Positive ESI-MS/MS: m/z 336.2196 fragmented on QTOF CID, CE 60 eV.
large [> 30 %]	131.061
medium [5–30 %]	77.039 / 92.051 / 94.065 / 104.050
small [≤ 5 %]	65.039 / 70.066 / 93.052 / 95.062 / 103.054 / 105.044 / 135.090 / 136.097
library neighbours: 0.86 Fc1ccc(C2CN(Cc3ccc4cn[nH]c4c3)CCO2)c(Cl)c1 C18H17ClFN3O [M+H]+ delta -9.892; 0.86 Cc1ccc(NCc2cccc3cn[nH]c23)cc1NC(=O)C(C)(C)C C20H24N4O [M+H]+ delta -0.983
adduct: [M+H]+
candidate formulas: C16H33NO4S (-2.1 ppm), C20H25N5 (+4.0 ppm), C12H29N7O2S (+5.9 ppm), C17H31F2NOS (+8.6 ppm); 16 CHNOPSFCl formulas within 10 ppm
formula: C20H25N5
fragments: 131.061 C8H7N2+; 104.050 C7H6N+; 94.065 C6H8N+; 92.051 C6H6N+; 77.039 C6H5+
smiles: CN(Cc1cccnc1)CC1CCN(Cc2cccc3cn[nH]c23)C1
